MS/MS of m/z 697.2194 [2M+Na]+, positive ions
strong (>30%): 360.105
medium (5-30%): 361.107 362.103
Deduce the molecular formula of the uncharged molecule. C17H20FNO3S. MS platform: Bruker timsTOF Pro 2. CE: 20 eV. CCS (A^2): 253.1.
